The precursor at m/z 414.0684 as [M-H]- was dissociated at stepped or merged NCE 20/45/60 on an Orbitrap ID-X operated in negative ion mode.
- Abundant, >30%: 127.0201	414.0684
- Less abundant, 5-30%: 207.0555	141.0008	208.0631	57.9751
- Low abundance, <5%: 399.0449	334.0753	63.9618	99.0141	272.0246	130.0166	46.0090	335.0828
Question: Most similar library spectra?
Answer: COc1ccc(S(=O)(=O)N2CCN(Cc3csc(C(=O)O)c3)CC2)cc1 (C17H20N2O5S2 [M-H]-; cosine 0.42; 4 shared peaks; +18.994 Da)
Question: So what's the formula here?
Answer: C18H17N5O3S2
Question: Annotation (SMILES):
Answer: CCc1nnc2sc(-c3ccc(OC)c(NS(=O)(=O)c4ccccc4)c3)nn12
